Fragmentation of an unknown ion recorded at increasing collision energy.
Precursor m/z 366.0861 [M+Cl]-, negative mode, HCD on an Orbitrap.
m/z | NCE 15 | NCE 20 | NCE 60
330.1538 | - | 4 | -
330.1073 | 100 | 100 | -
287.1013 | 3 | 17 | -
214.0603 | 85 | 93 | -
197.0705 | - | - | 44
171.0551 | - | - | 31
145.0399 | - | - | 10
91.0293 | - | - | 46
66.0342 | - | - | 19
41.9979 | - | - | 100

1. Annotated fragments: 41.9979 CNO-
2. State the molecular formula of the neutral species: C16H17N3O5
3. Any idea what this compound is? N4-Benzoyl-2'-deoxycytidine
4. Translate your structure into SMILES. O=C(Nc1ccn(C2CC(O)C(CO)O2)c(=O)n1)c1ccccc1
